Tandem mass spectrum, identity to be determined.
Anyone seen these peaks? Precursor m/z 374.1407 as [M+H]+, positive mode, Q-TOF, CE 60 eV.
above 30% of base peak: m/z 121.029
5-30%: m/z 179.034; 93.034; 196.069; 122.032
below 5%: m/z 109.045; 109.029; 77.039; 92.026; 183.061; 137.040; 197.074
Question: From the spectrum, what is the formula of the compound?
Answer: C20H20FNO5
Question: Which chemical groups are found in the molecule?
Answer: carboxylic acid; amide; benzene ring; morpholine; aryl fluoride
Question: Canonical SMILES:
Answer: Cc1cc(C2CN(C(=O)c3ccc(OCC(=O)O)cc3)CCO2)ccc1F
